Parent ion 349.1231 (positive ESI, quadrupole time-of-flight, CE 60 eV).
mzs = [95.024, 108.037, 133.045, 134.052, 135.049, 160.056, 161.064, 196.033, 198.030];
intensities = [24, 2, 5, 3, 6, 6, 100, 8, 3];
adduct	[M+H]+
formula	C17H18ClFN4O
smiles	CCCn1nccc1C(=O)NCCc1c[nH]c2cc(F)c(Cl)cc12
